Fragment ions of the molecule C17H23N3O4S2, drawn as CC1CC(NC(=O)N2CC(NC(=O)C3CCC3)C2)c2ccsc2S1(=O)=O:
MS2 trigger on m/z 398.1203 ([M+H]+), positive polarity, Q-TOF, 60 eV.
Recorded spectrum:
Strong (30-100%): 135.0273	136.0348	153.0671 | Medium (5-30%): 91.0551	139.9760	97.0112	181.0985	155.1189	127.0875	156.9787	74.0607	99.0563	82.0656	103.0550 | Weak (0-5%): 110.0603	122.0187
CCS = 189.7
